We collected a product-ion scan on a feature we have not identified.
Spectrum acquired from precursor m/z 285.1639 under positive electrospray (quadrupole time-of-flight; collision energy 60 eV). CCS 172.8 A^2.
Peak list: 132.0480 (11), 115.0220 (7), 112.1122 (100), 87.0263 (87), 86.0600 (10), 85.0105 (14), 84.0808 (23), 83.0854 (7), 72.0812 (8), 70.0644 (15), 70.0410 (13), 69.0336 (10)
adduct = [M+H]+
formula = C14H24N2O2S
smiles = CC(C)(SCC(=O)NC1CCC1)C(=O)NC1CCC1
